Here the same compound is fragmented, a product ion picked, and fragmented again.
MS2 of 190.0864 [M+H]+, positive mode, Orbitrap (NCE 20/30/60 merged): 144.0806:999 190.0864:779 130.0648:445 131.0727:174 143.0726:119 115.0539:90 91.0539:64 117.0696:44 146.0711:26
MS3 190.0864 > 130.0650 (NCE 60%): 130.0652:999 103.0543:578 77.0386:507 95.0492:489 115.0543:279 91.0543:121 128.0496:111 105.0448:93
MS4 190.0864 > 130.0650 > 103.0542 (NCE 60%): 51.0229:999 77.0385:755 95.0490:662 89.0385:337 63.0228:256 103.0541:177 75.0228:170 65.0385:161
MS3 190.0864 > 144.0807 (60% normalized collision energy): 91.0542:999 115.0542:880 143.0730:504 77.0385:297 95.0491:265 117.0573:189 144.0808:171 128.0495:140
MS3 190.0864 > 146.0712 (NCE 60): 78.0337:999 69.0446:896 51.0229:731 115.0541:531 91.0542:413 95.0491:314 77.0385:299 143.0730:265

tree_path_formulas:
C11H12NO2+ -(C2H4O2)-> C9H8N+ -(CHN)-> C8H7+
C11H12NO2+ -(CH2O2)-> C10H10N+
FORMULA: C11H11NO2
SMILES: Cc1cc2ccccc2n1CC(=O)O
